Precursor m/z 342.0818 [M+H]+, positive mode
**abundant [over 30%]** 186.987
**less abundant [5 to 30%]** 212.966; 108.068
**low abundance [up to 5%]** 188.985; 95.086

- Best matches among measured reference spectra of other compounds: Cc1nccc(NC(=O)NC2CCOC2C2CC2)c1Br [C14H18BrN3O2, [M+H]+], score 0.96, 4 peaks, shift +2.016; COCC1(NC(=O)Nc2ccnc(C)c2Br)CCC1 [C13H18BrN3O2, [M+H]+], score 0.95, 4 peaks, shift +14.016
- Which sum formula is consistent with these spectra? C14H20BrN3O2
- SMILES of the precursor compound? N(CC1(C)CCCCO1)C(=O)Nc1ccnc(C)c1Br
- Which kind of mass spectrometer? Bruker timsTOF Pro 2
- Energy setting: 40 eV
- Collision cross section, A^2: 169.2
